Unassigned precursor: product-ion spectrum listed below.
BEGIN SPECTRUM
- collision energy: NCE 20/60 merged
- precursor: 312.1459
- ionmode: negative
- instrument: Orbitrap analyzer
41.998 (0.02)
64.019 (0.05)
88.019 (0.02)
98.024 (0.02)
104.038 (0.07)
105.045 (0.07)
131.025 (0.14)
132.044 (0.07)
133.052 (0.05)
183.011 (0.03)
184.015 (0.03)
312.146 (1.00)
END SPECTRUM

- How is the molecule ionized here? [M-H]-
- What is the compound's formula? C16H19N5O2
- Structure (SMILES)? O=C(Nc1ccc2n[nH]nc2c1)C1CC(=O)N(C2CCCC2)C1
